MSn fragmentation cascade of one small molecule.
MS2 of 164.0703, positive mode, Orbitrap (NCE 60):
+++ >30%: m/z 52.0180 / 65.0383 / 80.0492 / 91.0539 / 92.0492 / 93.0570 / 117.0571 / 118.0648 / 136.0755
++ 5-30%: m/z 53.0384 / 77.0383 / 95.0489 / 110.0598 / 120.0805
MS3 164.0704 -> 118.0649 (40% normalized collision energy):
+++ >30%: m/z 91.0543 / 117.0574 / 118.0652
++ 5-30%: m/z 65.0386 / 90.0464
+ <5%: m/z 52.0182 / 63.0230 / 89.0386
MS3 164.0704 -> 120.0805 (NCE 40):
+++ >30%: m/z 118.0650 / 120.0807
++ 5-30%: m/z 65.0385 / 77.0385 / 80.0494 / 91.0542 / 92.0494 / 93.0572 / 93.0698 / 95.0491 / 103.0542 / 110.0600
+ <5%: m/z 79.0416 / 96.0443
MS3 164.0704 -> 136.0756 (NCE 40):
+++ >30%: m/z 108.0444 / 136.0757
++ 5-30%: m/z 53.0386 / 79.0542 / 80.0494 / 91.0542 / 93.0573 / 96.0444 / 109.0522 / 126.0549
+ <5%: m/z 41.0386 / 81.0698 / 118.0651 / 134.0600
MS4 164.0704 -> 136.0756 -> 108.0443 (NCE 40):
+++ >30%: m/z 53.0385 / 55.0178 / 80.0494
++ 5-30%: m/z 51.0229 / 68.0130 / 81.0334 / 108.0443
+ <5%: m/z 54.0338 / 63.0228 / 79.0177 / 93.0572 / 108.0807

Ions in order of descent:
C9H10NO2+ -(CH2O2)-> C8H8N+
C9H10NO2+ -(CO2)-> C8H10N+
C9H10NO2+ -(CO)-> C8H10NO+ -(C2H4)-> C6H6NO+
1. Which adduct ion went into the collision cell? [M+H]+
2. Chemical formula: C9H9NO2
3. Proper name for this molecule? 5-cyclopropylnicotinic acid
4. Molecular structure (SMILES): O=C(O)c1cncc(C2CC2)c1
